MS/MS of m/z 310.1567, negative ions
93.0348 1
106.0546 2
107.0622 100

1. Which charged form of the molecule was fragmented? [M-H]-
2. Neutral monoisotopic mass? 311.1634
3. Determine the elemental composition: C18H21N3O2
4. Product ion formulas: 107.0622 C6H7N2-
5. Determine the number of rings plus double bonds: 10
6. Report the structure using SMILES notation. Cc1cnccc1NC(=O)NCc1ccccc1OC1CCC1
7. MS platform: Bruker timsTOF Pro 2
8. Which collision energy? 60 eV
9. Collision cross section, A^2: 179.5
